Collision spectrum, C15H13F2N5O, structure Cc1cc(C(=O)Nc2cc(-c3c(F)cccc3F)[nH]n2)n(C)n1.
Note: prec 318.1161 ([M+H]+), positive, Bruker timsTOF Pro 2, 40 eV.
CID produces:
# mass/charge,relative abundance
97.0767,1.00
123.0559,0.86
127.0358,0.04
151.0358,0.40
154.0462,0.11
160.0432,0.04
167.0414,0.03
174.0468,0.05
175.0308,0.08
179.0417,0.03
181.0219,0.05
193.0576,0.16
194.0544,0.09
206.0534,0.03
222.0479,0.92
300.1064,0.83
